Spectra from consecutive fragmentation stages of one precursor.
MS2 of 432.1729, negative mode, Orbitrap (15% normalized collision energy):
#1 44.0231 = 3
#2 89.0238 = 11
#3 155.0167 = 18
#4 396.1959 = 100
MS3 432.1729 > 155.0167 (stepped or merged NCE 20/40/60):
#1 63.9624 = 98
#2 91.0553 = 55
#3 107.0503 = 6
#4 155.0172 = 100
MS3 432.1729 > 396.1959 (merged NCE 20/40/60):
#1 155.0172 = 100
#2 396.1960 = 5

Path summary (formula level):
C19H31ClN3O4S- -(C12H24ClN3O2)-> C7H7O2S-
C19H31ClN3O4S- -(ClH)-> C19H30N3O4S-
{"adduct": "[M+Cl]-", "formula": "C19H31N3O4S", "smiles": "CN1CCC(C)(CNC(=O)C(NS(=O)(=O)c2ccc(C)cc2)C(C)O)CC1"}
